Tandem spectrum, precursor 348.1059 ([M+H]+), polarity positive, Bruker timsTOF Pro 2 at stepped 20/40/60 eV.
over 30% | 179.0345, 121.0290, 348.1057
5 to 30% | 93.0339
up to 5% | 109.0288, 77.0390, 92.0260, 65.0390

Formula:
C15H16F3NO5
Structure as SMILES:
FC(F)(F)CC1COCCN1C(=O)c1ccc(OCC(=O)O)cc1
Which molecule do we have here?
2-{4-[3-(2,2,2-trifluoroethyl)morpholine-4-carbonyl]phenoxy}acetic acid
